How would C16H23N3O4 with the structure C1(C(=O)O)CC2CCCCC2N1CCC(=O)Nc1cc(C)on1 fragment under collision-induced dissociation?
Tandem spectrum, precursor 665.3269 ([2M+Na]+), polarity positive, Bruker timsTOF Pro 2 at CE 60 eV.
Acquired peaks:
- 175.0481 (100)
- 192.1012 (25)
- 204.1004 (20)
- 160.1097 (5)
- 182.1163 (5)
